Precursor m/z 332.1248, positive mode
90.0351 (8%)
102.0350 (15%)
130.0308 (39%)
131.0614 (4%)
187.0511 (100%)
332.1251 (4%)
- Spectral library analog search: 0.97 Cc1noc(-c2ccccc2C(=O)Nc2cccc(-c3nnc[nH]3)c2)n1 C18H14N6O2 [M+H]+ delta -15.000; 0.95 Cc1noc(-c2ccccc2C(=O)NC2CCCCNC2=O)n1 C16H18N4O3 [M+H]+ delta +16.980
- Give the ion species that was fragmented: [M+H]+
- Give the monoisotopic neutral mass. 331.1168
- Composition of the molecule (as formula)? C16H17N3O5
- Assign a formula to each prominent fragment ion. 187.0511 C10H7N2O2+, 131.0614 C8H7N2+, 130.0308 C8H4NO+, 102.0350 C7H4N+, 90.0351 C6H4N+
- Which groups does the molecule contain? carboxylic acid; amide; benzene ring; morpholine
- Compound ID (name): 2-{4-[2-(3-methyl-1,2,4-oxadiazol-5-yl)benzoyl]morpholin-2-yl}acetic acid
- Report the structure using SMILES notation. Cc1noc(-c2ccccc2C(=O)N2CCOC(CC(=O)O)C2)n1
- MS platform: Bruker timsTOF Pro 2
- Energy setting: 20/40/60 eV combined
- Collision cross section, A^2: 171.8
